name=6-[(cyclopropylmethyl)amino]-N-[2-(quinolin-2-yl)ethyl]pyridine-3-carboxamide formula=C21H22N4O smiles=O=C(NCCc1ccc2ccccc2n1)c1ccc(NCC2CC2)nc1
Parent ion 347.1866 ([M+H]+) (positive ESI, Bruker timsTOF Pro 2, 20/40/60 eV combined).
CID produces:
{"mz_array": [156.0813,175.0873,347.1872,121.0399,128.0498,106.0528,133.0400,192.1137],
 "intensity_array": [100,89,43,32,11,9,9,5]}
